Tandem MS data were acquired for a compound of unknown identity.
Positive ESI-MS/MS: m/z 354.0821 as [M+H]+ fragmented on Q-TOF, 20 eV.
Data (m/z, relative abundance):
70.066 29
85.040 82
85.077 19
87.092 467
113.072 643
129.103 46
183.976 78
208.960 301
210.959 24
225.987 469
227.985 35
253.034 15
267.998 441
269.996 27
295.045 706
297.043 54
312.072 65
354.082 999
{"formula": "C15H20BrN3O2", "rdbe": "7", "smiles": "CC(=O)NC(CC(=O)N1CCC(N)C1)c1ccc(Br)cc1"}
